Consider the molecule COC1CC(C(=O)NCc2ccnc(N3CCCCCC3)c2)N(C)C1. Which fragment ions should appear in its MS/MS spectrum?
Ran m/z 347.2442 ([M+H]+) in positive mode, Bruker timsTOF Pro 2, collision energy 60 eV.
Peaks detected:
**Big peaks (30-100%)** 82.067, 134.072, 204.151
**Mid-size peaks (5-30%)** 84.082, 105.046, 107.061, 114.092, 122.072, 148.088, 152.082, 164.083, 176.131, 177.138, 190.147, 202.135, 232.145, 234.161, 288.171
**Small peaks (0-5%)** 108.069, 133.077
